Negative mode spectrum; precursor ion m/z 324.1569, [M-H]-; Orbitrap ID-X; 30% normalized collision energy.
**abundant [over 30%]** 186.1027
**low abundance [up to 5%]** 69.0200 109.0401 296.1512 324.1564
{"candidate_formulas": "C21H21F2N (-0.1 ppm), C16H19N7O (-2.9 ppm), C13H28FN3OS2 (-4.9 ppm); 17 CHNOPSFCl formulas within 5 ppm", "formula": "C16H19N7O", "precursor_ion": "C16H18N7O-", "fragments": "186.1027 C11H12N3-; 69.0200 CHN4-", "smiles": "O=C(CCCn1cnnn1)N1CCCC1c1nc2ccccc2[nH]1"}
